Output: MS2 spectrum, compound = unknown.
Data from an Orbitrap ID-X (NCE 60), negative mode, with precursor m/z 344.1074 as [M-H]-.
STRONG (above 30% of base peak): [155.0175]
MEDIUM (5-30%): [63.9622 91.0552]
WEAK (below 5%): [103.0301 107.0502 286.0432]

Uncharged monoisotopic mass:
345.1147
Write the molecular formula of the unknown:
C17H19N3O3S
Substructures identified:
tertiary amine; aniline nitrogen; sulfonamide; benzene ring
In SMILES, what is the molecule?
Cc1ccc(S(=O)(=O)Nc2ccc3onc(CN(C)C)c3c2)cc1
